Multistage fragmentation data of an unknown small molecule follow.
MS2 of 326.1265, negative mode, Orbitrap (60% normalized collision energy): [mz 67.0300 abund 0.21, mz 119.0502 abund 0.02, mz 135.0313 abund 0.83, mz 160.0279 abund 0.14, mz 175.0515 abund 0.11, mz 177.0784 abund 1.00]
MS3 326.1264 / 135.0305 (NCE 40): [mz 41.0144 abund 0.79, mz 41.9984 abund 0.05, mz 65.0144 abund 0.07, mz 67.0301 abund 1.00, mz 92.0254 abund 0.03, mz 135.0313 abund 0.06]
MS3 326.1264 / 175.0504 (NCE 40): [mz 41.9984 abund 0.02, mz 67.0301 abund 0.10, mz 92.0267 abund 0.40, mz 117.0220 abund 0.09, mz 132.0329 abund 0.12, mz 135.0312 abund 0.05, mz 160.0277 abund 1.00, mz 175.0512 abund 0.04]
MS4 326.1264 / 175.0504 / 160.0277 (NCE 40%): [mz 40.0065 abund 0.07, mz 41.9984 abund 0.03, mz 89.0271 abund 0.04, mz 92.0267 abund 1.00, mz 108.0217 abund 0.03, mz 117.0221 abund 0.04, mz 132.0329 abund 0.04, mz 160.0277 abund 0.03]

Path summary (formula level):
C16H16N5O3-, minus C7H9N3O gives C9H7N2O2-, minus CH3 gives C8H4N2O2-
adduct: [M-H]-
formula: C16H17N5O3
smiles: c1cnn(C(C)C)c1C(=O)Nc1nnc(-c2cccc(OC)c2)o1
